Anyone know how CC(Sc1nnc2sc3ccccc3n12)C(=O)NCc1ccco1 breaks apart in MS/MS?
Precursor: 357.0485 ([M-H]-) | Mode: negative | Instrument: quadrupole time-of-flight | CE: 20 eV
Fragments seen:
148.0099:23 174.0132:453 182.0287:301 188.0157:34 205.9850:999 276.0144:857 357.0510:428
CCS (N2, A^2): 177.2
